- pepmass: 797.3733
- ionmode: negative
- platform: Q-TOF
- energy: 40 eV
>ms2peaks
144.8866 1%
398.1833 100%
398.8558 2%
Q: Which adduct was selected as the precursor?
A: [2M-H]-
Q: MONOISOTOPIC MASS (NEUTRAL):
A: 399.1907
Q: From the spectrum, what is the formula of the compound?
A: C20H25N5O4
